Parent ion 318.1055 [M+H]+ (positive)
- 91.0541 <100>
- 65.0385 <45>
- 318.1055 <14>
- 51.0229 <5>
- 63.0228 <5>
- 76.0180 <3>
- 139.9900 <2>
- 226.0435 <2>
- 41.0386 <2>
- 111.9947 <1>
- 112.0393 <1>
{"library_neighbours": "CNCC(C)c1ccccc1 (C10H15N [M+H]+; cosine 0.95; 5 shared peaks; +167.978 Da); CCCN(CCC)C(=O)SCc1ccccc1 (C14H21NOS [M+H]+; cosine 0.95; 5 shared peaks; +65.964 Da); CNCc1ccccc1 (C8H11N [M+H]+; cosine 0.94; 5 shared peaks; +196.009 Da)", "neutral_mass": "317.0987", "formula": "C19H15N3S", "fragments": "91.0541 C7H7+", "diagnostic_ions": "91.0541 = benzyl/tropylium", "smiles": "c1ccc(CNc2nnc(-c3cccs3)c3ccccc23)cc1", "instrument": "Orbitrap ID-X, MSn scans merged into one pseudo-MS2", "collision_energy": "stepped or merged NCE 20/40/45/60"}
